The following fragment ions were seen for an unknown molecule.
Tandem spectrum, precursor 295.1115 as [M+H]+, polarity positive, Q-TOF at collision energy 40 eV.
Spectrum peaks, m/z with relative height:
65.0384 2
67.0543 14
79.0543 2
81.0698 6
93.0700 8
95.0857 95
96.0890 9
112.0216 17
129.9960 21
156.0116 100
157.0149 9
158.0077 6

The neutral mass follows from [M+H]+ as 295.1115 - 1.0073 = 294.1042 Da.
Accurate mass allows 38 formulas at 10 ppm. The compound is C14H18N2O3S (+1.4 ppm, 7 rings plus double bonds).
Explained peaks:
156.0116 C6H6NO2S+, loss of C8H13NO
129.9960 C4H4NO2S+, loss of C10H15NO
112.0216 C5H6NS+, loss of C9H13NO3
95.0857 C7H11+, loss of C7H8N2O3S
67.0543 C5H7+, loss of C9H12N2O3S
Give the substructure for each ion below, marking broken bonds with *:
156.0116 *C(C)c1ncc(C(=O)O)s1
129.9960 *c1ncc(C(=O)O)s1
112.0216 *c1cnc(C(*)C)s1
95.0857 *CC1=CCCCC1
Answer: 2-{1-[2-(cyclohex-1-en-1-yl)acetamido]ethyl}-1,3-thiazole-5-carboxylic acid; C14H18N2O3S; CC(NC(=O)CC1=CCCCC1)c1ncc(C(=O)O)s1
